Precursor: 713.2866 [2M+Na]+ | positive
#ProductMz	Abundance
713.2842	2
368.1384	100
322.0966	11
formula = C18H20FN3O3
precursor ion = C36H40F2N6NaO6+
fragments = 368.1384 C18H20FN3NaO3+, 322.0966 C16H14FN3NaO2+
smiles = CCOC(=O)c1[nH]nc(NC(=O)C(C)c2cccc(F)c2)c1C1CC1
instrument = Bruker timsTOF Pro 2
collision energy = 20/40/60 eV combined
ccs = 272.3
